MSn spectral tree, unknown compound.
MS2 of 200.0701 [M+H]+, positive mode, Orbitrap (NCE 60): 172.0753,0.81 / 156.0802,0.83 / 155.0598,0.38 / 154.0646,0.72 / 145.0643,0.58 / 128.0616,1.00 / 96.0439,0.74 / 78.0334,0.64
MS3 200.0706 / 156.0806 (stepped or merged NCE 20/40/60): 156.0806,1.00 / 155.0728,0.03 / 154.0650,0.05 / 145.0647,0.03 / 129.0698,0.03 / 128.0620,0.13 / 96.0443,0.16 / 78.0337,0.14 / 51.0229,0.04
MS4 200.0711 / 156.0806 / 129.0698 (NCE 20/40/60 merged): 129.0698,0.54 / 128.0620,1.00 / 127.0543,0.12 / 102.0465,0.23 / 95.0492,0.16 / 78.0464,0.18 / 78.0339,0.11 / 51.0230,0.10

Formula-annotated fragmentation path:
C12H10NO2+, minus CO2 gives C11H10N+, minus CHN gives C10H9+
Formula	C12H9NO2
Name	3-Phenylisonicotinic acid
Smiles	O=C(O)c1ccncc1-c1ccccc1
